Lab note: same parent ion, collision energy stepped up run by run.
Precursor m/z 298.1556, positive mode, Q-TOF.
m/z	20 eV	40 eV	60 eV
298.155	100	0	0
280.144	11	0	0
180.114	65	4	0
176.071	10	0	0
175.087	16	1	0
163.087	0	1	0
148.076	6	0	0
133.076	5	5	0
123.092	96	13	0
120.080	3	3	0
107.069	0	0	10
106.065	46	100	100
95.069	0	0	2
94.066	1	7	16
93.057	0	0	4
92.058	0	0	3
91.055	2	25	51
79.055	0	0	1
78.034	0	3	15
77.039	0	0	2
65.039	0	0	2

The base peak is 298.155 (C17H20N3O2+) when the collision energy is low and 106.065 (C7H8N+) when it is high.
Question: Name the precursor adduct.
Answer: [M+H]+
Question: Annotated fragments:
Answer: 280.144 C17H18N3O+; 180.114 C9H14N3O+; 175.087 C10H11N2O+; 123.092 C7H11N2+; 106.065 C7H8N+; 94.066 C6H8N+; 91.055 C7H7+; 78.034 C5H4N+
Question: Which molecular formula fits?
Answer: C17H19N3O2
Question: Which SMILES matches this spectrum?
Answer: O=C(CNC(=O)Cc1ccccc1)NCCc1ccccn1
